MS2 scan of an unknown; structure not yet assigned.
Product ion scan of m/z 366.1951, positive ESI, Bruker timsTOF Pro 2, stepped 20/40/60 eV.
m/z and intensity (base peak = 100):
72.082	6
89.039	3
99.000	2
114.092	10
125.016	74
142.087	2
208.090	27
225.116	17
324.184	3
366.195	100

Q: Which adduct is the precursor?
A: [M+H]+
Q: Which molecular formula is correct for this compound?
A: C19H28ClN3O2
Q: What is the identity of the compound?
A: N-{1-[(4-chlorophenyl)methyl]piperidin-4-yl}-2-acetamido-3-methylbutanamide
Q: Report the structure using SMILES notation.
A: CC(=O)NC(C(=O)NC1CCN(Cc2ccc(Cl)cc2)CC1)C(C)C
